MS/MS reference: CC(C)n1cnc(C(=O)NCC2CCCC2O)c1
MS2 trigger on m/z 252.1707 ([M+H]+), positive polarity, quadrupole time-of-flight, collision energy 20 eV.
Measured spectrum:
81.070 21 C6H9+
95.024 57 C4H3N2O+
137.071 999 C7H9N2O+
154.098 361 C7H12N3O+
155.082 48
166.098 226 C8H12N3O+
234.161 303 C13H20N3O+
252.171 234 C13H22N3O2+
